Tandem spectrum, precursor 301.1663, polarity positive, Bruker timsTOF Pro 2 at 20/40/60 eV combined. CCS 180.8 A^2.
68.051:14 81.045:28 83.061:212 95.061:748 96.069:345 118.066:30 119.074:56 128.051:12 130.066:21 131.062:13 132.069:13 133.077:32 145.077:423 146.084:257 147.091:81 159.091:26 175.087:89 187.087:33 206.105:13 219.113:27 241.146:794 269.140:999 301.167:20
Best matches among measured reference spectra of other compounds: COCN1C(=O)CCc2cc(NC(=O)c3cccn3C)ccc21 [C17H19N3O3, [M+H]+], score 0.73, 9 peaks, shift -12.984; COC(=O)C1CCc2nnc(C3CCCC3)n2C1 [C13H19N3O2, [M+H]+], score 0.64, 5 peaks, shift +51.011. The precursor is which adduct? [M+H]+. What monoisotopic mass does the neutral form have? 300.1586. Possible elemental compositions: C8H22ClFN8O (+0.4 ppm), C16H20N4O2 (+1.3 ppm), C12H25FO7 (+2.0 ppm), C11H20F4N4O (+5.7 ppm), C12H26ClFN2O3 (-8.6 ppm); 26 CHNOPSFCl formulas within 10 ppm. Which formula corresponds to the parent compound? C16H20N4O2. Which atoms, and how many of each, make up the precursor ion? C16H21N4O2+. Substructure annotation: lactam, methoxy, aniline nitrogen, benzene ring, imidazole. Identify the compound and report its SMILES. COCN1C(=O)CCc2cc(NCc3cncn3C)ccc21.
